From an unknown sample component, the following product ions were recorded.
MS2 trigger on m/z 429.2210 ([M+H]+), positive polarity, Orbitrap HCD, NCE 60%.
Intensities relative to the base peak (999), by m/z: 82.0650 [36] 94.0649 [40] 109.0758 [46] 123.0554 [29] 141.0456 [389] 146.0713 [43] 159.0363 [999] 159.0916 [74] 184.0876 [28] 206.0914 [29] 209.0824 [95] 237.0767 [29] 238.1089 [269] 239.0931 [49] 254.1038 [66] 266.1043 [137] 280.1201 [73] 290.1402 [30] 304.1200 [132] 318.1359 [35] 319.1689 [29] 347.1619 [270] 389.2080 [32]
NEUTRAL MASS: 428.2136
PRECURSOR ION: C22H27F2N6O+
FRAGMENTS: 347.1619 C19H19N6O+; 159.0363 C6H5F2N2O+; 141.0456 C6H6FN2O+
FORMULA: C22H26F2N6O
RDBE: 12
GROUPS: amide; aniline nitrogen; benzene ring; pyrrolidine; imidazole; pyrazole
SMILES: CC(C)n1c(N2CC3CN(C(=O)c4cn(C)nc4C(F)F)CC3C2)nc2ccccc21
